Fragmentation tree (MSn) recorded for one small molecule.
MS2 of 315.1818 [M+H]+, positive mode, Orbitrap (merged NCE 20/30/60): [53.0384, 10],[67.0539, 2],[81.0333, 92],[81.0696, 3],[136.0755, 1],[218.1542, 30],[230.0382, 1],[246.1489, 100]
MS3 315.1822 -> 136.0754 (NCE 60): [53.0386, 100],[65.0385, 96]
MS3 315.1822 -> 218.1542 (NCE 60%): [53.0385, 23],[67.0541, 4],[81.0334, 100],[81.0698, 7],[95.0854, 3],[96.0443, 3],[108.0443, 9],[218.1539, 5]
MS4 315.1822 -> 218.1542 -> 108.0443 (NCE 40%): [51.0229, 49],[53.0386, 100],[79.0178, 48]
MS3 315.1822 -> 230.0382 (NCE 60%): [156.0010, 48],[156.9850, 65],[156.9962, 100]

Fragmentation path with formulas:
C17H23N4O2+ -(C9H13N3O)-> C8H10NO+
C17H23N4O2+ -(C3H3N3O)-> C14H20NO+ -(C8H14)-> C6H6NO+
formula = C17H22N4O2
smiles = C1CCCC12CCN(C(=O)c1ccc(Cn3ccnn3)o1)CC2
